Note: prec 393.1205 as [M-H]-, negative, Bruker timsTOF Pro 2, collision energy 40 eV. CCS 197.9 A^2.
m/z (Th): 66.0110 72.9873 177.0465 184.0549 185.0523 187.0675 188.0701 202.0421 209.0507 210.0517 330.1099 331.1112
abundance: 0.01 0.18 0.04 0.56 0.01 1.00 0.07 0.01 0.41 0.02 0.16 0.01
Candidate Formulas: C18H20F2N4O2S (+0.7 ppm), C16H24ClFN2O6 (-7.4 ppm), C15H24F2N4O2S2 (-7.9 ppm); 161 CHNOPSFCl formulas within 10 ppm
Formula: C18H20F2N4O2S
Fragments: 209.0507 C8H9N4OS-; 187.0675 C11H8FN2-; 184.0549 C7H10N3OS-; 177.0465 C9H6FN2O-
Smiles: O=C(Nc1nnc(C2CCOCC2)s1)NC1(c2c(F)cccc2F)CCC1
